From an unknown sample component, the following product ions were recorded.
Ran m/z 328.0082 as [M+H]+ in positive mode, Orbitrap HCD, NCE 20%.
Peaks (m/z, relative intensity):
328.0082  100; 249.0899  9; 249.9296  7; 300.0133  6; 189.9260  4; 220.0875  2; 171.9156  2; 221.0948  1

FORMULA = C15H10BrN3O
NAME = 1-Azakenpaullone
SMILES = O=C1Cc2c([nH]c3ccc(Br)cc23)-c2ncccc2N1
